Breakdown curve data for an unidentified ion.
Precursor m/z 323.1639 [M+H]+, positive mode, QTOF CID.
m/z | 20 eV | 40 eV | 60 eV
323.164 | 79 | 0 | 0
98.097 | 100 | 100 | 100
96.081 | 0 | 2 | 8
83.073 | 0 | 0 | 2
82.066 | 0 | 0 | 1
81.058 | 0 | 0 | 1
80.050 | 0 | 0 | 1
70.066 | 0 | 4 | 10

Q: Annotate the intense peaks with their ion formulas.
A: 98.097 C6H12N+, 70.066 C4H8N+
Q: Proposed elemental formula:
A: C16H23ClN4O
Q: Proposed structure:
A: N1(C(=O)c2cc(Cl)ccn2)CCN(C2CCCN(C)C2)CC1
